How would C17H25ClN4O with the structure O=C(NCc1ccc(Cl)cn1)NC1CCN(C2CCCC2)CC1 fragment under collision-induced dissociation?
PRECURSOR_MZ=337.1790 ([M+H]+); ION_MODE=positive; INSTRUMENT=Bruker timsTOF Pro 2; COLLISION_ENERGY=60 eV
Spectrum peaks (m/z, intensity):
Intense (over 30%):
126.011 [C6H5ClN+], 84.081 [C5H10N+]
Moderate (5 to 30%):
127.087 [C6H11N2O+], 90.034 [C6H4N+], 82.066 [C5H8N+], 99.000, 152.143 [C10H18N+]
Ion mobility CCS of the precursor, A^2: 182.5
